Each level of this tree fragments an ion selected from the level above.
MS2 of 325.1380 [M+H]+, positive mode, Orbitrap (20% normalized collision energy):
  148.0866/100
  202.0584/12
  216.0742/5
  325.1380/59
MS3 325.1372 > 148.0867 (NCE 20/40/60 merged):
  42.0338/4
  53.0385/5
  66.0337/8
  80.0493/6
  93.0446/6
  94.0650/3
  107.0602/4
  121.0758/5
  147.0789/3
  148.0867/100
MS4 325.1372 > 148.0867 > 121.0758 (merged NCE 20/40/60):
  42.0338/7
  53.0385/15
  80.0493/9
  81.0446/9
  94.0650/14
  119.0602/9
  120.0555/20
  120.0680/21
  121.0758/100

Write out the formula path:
C14H16F3N6+ -(C6H6F3N3)-> C8H10N3+ -(CHN)-> C7H9N2+
Q: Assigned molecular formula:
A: C14H15F3N6
Q: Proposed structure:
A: Cc1ccc(N2CC(N(C)c3nccc(C(F)(F)F)n3)C2)nn1
